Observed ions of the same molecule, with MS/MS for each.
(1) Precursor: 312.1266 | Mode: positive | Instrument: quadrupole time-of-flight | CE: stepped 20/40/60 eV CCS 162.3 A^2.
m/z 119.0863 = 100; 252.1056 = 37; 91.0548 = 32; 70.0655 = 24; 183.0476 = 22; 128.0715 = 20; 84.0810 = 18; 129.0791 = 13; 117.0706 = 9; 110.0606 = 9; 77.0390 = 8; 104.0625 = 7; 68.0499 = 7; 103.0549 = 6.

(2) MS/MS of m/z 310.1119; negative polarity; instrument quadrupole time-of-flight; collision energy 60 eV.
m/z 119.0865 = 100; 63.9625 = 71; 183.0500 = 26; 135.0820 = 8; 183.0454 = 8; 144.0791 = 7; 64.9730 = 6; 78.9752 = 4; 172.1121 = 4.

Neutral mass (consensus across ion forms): 311.1193 from 312.1266 as [M+H]+, 311.1192 from 310.1119 as [M-H]-
Q: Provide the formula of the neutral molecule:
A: C15H21NO4S
Q: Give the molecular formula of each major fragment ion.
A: from the [M-H]- precursor, 183.0500 C9H11O2S-, 119.0865 C9H11-, 63.9625 O2S-
Q: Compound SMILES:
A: Cc1cc(C)c(S(=O)(=O)N(CCC(=O)O)C2CC2)c(C)c1
